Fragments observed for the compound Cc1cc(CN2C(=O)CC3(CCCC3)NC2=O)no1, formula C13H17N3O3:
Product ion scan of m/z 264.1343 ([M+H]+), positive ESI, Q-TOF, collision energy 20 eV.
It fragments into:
strong (>30%): 138.092 181.098 264.135
medium (5-30%): 81.070 95.086 109.065 113.071 152.071
